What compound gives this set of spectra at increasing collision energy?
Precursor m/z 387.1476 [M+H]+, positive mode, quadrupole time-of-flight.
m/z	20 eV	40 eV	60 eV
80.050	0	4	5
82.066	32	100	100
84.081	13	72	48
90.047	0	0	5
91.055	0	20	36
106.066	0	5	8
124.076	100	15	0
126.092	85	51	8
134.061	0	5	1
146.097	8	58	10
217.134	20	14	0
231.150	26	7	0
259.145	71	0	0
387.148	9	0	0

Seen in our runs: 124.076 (C7H10NO+) tops the low-energy scan, 82.066 (C5H8N+) tops the high-energy scan.
1. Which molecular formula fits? C21H23ClN2O3
2. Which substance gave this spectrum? N-(1-acetylpiperidin-4-yl)-2-(4-chlorophenoxy)-2-phenylacetamide
3. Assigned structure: CC(=O)N1CCC(NC(=O)C(Oc2ccc(Cl)cc2)c2ccccc2)CC1
